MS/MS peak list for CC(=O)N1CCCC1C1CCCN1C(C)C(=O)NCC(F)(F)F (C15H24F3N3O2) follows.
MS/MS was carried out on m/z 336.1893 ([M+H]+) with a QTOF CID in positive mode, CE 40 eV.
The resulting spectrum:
70.0651 205 C4H8N+
79.0544 227 C6H7+
95.0859 230 C7H11+
107.0857 215 C8H11+
124.1125 852 C8H14N+
150.1283 241 C10H16N+
183.0745 307 C6H10F3N2O+
209.1652 999 C12H21N2O+
